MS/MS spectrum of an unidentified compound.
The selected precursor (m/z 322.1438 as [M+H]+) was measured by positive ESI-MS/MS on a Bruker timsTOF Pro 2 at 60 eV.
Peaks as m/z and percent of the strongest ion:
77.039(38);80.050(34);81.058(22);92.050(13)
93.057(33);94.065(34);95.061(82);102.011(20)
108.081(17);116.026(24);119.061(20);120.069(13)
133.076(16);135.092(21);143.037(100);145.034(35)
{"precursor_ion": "C15H21ClN5O+", "fragments": "143.037 C6H8ClN2+, 95.061 C5H7N2+, 94.065 C6H8N+, 93.057 C6H7N+, 80.050 C5H6N+", "formula": "C15H20ClN5O", "groups": "amide; pyrrolidine; pyrazole; aryl chloride", "smiles": "Cc1nn(CC(=O)N2CCCC2c2cnn(C)c2)c(C)c1Cl"}
